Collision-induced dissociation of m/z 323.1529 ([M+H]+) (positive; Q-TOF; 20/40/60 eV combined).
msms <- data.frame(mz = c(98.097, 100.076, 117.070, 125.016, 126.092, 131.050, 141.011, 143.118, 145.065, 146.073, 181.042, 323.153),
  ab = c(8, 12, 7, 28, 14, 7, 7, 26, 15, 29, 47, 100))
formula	C17H23ClN2O2
fragments	181.042 C10H10ClO+; 145.065 C10H9O+; 143.118 C7H15N2O+; 126.092 C7H12NO+; 125.016 C7H6Cl+
groups	amide, secondary amine, benzene ring, piperidine, aryl chloride
smiles	CC1NCCCC1C(=O)NC1CCCOc2cc(Cl)ccc21
